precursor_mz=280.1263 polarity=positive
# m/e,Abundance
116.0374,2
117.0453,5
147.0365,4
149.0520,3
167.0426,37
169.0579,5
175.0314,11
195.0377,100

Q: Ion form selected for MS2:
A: [M+H]+
Q: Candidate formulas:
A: C14H15F2N3O (+2.5 ppm), C13H20ClF2NO (-4.0 ppm), C8H17N5O6 (+4.1 ppm); 19 CHNOPSFCl formulas within 10 ppm
Q: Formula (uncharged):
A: C14H15F2N3O
Q: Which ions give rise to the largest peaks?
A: 195.0377 C9H5F2N2O+; 175.0314 C9H4FN2O+; 169.0579 C8H7F2N2+; 167.0426 C8H5F2N2+
Q: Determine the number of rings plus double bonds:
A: 8
Q: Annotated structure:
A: CCC1CCN1C(=O)c1ccc2[nH]c(C(F)F)nc2c1
Q: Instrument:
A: Bruker timsTOF Pro 2
Q: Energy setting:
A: 40 eV
Q: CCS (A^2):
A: 163.2
